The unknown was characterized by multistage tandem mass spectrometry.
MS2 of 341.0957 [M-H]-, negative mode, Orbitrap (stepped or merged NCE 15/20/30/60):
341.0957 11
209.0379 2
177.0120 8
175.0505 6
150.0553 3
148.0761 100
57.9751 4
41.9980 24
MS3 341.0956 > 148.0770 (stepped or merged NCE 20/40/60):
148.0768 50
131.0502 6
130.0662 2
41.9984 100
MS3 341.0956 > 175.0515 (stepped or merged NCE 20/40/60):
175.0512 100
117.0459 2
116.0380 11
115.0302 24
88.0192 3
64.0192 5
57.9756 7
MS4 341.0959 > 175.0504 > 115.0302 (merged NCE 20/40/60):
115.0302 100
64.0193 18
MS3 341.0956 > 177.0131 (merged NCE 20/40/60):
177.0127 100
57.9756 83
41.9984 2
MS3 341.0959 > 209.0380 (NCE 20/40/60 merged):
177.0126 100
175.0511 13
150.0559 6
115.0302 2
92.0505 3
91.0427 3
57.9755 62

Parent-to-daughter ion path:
C18H17N2O3S- -(C9H7NO2S)-> C9H10NO-
C18H17N2O3S- -(C10H12O2)-> C8H5N2OS-
C18H17N2O3S- -(C9H8O)-> C9H9N2O2S-
Formula	C18H18N2O3S
Smiles	COC(=O)c1ccccc1NC(=S)NC(=O)CCc1ccccc1
